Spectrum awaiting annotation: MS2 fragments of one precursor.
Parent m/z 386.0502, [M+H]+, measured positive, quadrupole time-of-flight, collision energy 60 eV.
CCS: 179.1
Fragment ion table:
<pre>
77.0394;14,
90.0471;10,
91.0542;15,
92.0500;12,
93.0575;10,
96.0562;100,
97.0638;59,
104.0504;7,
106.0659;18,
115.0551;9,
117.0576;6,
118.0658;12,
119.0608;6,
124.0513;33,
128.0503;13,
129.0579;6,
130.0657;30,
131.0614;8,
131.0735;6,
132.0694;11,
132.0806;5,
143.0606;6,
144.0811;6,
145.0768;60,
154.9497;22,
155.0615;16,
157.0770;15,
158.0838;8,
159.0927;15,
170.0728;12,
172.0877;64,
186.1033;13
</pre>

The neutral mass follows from [M+H]+ as 386.0502 - 1.0073 = 385.0429 Da.
Elemental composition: C18H16BrN3O2, +0.9 ppm, RDBE 12.
Diagnostic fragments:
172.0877 C10H10N3+, loss of C8H7BrO2
154.9497 C6H4Br+, loss of C12H13N3O2
145.0768 C9H9N2+, loss of C9H8BrNO2
124.0513 C5H6N3O+, loss of C13H11BrO
96.0562 C4H6N3+, loss of C14H11BrO2
Fragment-to-structure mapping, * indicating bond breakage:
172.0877 *Nc1c(C)cnn1-c1ccccc1
154.9497 *c1ccc(Br)cc1
145.0768 *c1cnn(-c2ccccc2)c1*
124.0513 *C(=O)Nc1c(C)cnn1*
The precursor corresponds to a C18H16BrN3O2 species with structure Cc1cnn(-c2ccccc2)c1NC(=O)COc1ccc(Br)cc1.
